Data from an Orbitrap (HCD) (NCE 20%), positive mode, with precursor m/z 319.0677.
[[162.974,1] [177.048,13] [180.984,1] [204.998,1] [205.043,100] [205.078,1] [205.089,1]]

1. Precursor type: [M+H]+
2. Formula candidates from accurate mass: C14H14N4OS2 (-1.5 ppm), C16H9F3N2O2 (-3.7 ppm), C12H5F3N8 (+4.7 ppm); 38 CHNOPSFCl formulas within 5 ppm
3. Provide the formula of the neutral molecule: C14H14N4OS2
4. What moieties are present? amide; benzene ring; thiazole
5. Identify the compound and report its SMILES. Cc1csc(NC(=O)CN(C)c2nc3ccccc3s2)n1
